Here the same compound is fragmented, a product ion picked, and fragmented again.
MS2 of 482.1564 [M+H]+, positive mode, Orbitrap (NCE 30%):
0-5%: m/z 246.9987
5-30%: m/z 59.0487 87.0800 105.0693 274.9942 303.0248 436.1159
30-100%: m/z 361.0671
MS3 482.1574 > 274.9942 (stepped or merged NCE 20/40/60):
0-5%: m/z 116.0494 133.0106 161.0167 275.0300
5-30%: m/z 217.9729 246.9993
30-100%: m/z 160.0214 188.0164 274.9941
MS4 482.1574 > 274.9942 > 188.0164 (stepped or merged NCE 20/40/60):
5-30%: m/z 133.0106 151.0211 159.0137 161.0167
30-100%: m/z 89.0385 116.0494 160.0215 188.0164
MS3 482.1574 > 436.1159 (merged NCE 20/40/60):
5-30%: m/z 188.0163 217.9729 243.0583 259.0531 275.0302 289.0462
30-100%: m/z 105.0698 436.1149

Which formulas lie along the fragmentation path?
C25H28N3O3S2+ -(C13H21NO)-> C12H7N2O2S2+
C25H28N3O3S2+ -(C2H6O)-> C23H22N3O2S2+
formula: C25H27N3O3S2
smiles: CCOCCCn1c(SCC(=O)NCc2ccc(C)cc2)nc2c(sc3ccccc32)c1=O
